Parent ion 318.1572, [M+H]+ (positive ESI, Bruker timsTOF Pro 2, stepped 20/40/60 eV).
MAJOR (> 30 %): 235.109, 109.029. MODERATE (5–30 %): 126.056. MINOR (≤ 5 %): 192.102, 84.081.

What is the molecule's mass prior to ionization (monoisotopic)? 317.1488
Report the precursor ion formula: C15H20N5O3+
Candidate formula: C15H19N5O3
RDBE: 9
Structural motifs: amide, urea, piperidine, furan, pyrazole
Structure, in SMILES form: Cc1ccc(C(=O)NC2CCN(C(=O)Nc3cn[nH]c3)CC2)o1
